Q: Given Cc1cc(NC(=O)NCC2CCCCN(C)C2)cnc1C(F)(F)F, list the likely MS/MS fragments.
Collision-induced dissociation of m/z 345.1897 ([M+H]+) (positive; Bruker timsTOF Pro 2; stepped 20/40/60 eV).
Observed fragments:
95.086:23[C7H11+] 126.128:356[C8H16N+] 133.040:33[C7H5N2O+] 143.155:239[C8H19N2+] 157.058:89 169.134:144[C9H17N2O+] 177.064:133[C7H8F3N2+] 183.037:562[C8H5F2N2O+] 203.043:882[C8H6F3N2O+] 345.190:999[C16H24F3N4O+]
CCS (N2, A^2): 184.4
